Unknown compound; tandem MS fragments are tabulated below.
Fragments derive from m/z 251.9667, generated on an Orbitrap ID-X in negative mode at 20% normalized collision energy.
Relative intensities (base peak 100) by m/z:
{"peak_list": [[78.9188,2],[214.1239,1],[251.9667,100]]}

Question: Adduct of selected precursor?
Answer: [M-H]-
Question: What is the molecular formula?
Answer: C10H8BrNO2
Question: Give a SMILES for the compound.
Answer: COC(=O)c1c[nH]c2cc(Br)ccc12
Question: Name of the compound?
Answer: Methyl 6-bromo-1H-indole-3-carboxylate
